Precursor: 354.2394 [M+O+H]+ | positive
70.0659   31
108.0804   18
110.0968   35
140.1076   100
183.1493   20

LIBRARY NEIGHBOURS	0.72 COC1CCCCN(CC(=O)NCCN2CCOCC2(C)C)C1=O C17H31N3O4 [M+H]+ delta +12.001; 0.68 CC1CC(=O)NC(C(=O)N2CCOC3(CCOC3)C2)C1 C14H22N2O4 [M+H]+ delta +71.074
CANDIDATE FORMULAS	C18H31N3O3 (+2.0 ppm), C13H32ClN7O (+4.5 ppm), C16H28FN7 (-5.4 ppm), C18H31F4N (-6.1 ppm), C18H34ClF2N (+7.2 ppm); 17 CHNOPSFCl formulas within 10 ppm
FORMULA	C18H31N3O3
FRAGMENTS	140.1076 C8H14NO+; 110.0968 C7H12N+; 70.0659 C4H8N+
SMILES	O=C(CN1CCC(O)(C2CC2)C1)NCCCN1CCCCCC1=O
INSTRUMENT	Bruker timsTOF Pro 2
COLLISION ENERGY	40 eV
CCS	187.4
